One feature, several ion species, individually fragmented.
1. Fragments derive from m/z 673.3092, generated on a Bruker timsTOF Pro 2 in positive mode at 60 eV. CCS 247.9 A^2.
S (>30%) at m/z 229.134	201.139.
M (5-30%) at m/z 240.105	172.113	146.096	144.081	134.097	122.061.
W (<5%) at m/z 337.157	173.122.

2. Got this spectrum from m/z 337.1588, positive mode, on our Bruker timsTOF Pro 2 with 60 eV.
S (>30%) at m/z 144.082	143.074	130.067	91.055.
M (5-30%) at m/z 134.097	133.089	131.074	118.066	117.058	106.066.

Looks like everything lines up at 336.1510 from 673.3092 as [2M+H]+, 336.1515 from 337.1588 as [M+H]+ neutral.
FORMULA	C17H24N2O3S
FRAGMENTS	from the [M+H]+ precursor, 144.082 C10H10N+; 143.074 C10H9N+; 134.097 C9H12N+; 106.066 C7H8N+; 91.055 C7H7+
SMILES	CC(C)S(=O)(=O)Cc1cccc(NC2CCN(C3CC3)C2=O)c1
